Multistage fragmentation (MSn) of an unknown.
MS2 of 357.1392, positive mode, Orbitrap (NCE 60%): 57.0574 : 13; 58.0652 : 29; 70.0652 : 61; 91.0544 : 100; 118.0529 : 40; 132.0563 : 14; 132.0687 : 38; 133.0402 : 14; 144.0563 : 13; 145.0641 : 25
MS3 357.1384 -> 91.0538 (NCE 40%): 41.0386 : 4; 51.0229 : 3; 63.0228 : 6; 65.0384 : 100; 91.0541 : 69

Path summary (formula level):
C18H21N4O2S+ -(C11H14N4O2S)-> C7H7+
adduct	[M+H]+
formula	C18H20N4O2S
smiles	CN(C1CCN(c2ccc(C#N)nc2)C1)S(=O)(=O)Cc1ccccc1
name	N-[1-(6-cyanopyridin-3-yl)pyrrolidin-3-yl]-N-methyl-1-phenylmethanesulfonamide
